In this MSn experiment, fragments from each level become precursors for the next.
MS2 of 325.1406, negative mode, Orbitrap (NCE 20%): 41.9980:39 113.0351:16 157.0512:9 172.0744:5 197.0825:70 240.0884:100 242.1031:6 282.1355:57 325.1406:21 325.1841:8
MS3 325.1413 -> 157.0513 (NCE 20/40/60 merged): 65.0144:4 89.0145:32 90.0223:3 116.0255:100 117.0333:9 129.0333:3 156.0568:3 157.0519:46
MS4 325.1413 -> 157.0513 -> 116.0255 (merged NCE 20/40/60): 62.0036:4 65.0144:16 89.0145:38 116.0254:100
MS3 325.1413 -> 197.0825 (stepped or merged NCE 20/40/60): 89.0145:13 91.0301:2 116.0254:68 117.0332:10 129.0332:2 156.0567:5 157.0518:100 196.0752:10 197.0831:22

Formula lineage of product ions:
C16H17N6O2- -(C8H12N2O2)-> C8H5N4- -(C2H3N)-> C6H2N3-
C16H17N6O2- -(C5H8N2O2)-> C11H9N4-
{"adduct": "[M-H]-", "formula": "C16H18N6O2", "smiles": "CC(C)NC(=O)Cc1nnc2cc(-c3nc(C4CC4)no3)ccn12", "name": "2-[7-(3-CYCLOPROPYL-1,2,4-OXADIAZOL-5-YL)-[1,2,4]TRIAZOLO[4,3-A]PYRIDIN-3-YL]-N-(PROPAN-2-YL)ACETAMIDE"}
